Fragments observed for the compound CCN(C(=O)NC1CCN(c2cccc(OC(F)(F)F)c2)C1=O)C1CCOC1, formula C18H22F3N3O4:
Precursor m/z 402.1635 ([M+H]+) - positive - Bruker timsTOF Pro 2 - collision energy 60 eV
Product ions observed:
88.0758	100
188.0324	66
116.1075	65
190.0479	60
74.0600	38
142.0862	37
216.0634	36
158.0608	31
130.0656	31
71.0491	28
86.0601	24
98.0965	24
Collision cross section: 192.3
